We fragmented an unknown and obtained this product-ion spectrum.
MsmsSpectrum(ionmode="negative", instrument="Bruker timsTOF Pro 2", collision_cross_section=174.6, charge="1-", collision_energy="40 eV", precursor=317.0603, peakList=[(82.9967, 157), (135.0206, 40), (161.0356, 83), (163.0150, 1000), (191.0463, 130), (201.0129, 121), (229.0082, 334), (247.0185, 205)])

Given [M-H]-, one obtains M = 317.0603 + 1.0073 = 318.0676 Da.
Mass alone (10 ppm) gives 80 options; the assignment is C15H14N2O4S, error +0.5 ppm, RDBE 10.
The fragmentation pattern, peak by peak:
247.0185 C11H7N2O3S-, loss of C4H6O
229.0082 C11H5N2O2S-, loss of C4H8O2
201.0129 C10H5N2OS-, loss of C5H8O3
191.0463 C9H7N2O3-, loss of C6H6OS
161.0356 C8H5N2O2-, loss of C7H8O2S
82.9967 C4H3S-, loss of C11H10N2O4
Fragment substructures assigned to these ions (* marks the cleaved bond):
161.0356 *Nc1cc2c(cc1N*)OCCO2
82.9967 *c1cccs1
Pretty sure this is N-(7-acetamido-2,3-dihydro-1,4-benzodioxin-6-yl)thiophene-2-carboxamide, C15H14N2O4S, SMILES CC(=O)Nc1cc2c(cc1NC(=O)c1cccs1)OCCO2.
